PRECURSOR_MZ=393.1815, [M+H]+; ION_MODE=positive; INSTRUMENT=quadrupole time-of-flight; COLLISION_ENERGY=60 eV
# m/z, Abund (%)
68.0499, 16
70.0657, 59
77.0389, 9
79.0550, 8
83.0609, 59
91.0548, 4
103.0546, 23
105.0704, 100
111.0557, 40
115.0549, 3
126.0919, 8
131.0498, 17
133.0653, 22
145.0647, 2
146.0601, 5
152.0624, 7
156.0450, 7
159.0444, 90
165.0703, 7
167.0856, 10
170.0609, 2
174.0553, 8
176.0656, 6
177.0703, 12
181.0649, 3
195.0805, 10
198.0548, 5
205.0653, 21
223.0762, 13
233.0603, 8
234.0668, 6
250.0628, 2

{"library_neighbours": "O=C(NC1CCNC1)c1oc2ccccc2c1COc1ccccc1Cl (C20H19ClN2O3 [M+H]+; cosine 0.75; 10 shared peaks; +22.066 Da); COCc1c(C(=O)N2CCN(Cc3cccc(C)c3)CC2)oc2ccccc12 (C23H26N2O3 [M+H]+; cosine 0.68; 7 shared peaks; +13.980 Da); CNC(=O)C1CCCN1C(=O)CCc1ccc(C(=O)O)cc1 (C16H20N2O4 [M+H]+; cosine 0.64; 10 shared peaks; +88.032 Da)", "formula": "C23H24N2O4", "groups": "amide, benzene ring, pyrrolidine, furan", "smiles": "CCC(=O)N1CCC(NC(=O)c2oc3ccccc3c2COc2ccccc2)C1", "name": "3-(phenoxymethyl)-N-(1-propanoylpyrrolidin-3-yl)-1-benzofuran-2-carboxamide"}
